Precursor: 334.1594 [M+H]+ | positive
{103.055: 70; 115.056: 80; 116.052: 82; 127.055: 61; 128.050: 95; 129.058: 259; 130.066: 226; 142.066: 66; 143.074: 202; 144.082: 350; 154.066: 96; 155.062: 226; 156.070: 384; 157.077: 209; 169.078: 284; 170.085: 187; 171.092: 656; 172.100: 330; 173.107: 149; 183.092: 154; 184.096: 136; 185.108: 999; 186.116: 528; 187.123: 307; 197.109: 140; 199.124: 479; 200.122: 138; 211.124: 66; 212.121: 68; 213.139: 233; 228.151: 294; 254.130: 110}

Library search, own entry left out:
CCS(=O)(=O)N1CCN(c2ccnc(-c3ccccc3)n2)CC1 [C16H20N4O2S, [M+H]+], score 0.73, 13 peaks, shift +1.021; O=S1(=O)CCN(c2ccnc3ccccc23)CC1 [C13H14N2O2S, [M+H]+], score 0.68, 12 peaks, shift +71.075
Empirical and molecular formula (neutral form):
C17H23N3O2S
DBE:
8
Please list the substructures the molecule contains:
amide, benzene ring, pyridine
Output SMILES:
CC(CS(C)=O)N(C)C(=O)c1cc(N(C)C)c2ccccc2n1
Instrument:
Bruker timsTOF Pro 2
CE:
60 eV
CCS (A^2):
178.1
